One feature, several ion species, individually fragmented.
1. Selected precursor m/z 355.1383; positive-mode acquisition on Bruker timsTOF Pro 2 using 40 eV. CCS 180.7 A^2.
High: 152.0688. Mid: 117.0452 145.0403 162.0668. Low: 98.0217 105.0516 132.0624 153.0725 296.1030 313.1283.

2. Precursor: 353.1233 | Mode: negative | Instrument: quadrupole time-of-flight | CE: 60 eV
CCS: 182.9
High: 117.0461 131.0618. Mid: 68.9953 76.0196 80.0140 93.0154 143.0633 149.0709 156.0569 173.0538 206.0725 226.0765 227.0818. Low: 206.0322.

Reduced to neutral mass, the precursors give 354.1310 from 355.1383 as [M+H]+, 354.1306 from 353.1233 as [M-H]-.
Formula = C16H17F3N4O2
Fragments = from the [M+H]+ precursor, 313.1283 C14H16F3N4O+; 152.0688 C6H9F3N+; 132.0624 C6H8F2N+; 117.0452 C7H5N2+; 98.0217 C2H3F3N+
Smiles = FC(F)(F)C1CCC(NC(=O)c2ccc(C#N)c(C)n2)CN1C(C)=O
